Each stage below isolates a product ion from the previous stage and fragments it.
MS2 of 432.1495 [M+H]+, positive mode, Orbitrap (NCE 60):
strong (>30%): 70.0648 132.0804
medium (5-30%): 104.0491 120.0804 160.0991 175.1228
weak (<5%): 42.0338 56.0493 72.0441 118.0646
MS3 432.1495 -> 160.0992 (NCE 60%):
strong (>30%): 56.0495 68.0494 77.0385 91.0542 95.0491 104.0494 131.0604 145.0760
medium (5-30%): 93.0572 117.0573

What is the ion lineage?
C20H20F6N3O+ -(C10H8F6NO)-> C10H12N2+
What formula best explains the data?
C20H19F6N3O
Assigned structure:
O=C(CN1CCN(c2ccccc2)CC1)Nc1cc(C(F)(F)F)cc(C(F)(F)F)c1
